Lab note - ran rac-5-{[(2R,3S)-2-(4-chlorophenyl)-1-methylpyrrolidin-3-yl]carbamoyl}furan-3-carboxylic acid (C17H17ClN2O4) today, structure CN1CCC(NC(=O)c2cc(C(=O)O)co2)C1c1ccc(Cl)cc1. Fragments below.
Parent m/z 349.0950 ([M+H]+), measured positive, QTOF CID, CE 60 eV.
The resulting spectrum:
tall: 92.997 [C5HO2+]	115.054 [C9H7+]	116.062 [C9H8+]	125.015 [C7H6Cl+]	127.055 [C10H7+]	128.062 [C10H8+]	139.003 [C6H3O4+]	144.080 [C10H10N+]	157.089 [C11H11N+]	158.097 [C11H12N+]	159.104 [C11H13N+]	194.073 [C11H13ClN+] | medium: 120.992 [C6HO3+]	143.074 [C10H9N+]	151.031 [C9H8Cl+]	192.058 [C11H11ClN+]
CCS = 188.5
